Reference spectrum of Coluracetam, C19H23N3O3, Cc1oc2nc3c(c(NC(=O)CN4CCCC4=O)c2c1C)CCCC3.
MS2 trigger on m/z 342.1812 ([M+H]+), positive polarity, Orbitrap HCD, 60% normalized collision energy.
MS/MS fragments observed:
+++ [>30%] | 98.0597 [C5H8NO+], 217.1337 [C13H17N2O+]
++ [5-30%] | 70.0648 [C4H8N+], 218.1179
+ [<5%] | 69.0332 [C4H5O+], 189.1022 [C11H13N2O+], 229.1339 [C14H17N2O+]
